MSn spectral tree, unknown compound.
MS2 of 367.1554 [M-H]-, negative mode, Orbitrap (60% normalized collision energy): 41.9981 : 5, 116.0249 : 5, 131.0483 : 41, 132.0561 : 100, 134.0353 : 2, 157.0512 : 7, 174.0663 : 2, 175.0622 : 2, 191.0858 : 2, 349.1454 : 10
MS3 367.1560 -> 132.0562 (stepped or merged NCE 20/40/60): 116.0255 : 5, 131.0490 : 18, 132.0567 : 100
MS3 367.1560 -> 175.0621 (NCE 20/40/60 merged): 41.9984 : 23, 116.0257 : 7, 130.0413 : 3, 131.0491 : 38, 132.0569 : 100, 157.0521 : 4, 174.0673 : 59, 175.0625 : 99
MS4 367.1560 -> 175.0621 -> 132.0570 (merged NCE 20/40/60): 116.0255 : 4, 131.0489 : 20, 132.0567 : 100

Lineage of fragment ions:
C23H19N4O- -(C16H13NO)-> C7H6N3-
C23H19N4O- -(C15H12)-> C8H7N4O- -(CHNO)-> C7H6N3-
Which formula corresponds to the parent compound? C23H20N4O. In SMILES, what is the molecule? Cc1nc2nccc(C(=O)N3CCc4ccccc4C3c3ccccc3)c2[nH]1.
